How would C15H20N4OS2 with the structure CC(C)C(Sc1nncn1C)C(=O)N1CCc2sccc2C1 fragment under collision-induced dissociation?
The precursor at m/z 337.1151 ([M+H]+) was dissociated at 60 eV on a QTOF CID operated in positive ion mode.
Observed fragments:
intense [> 30 %]:
151.009 [C5H3N4S+]	148.022 [C8H6NS+]	123.027 [C7H7S+]	116.028 [C3H6N3S+]	111.027 [C6H7S+]
moderate [5–30 %]:
104.050	79.055	77.039
Ion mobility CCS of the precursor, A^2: 177.9
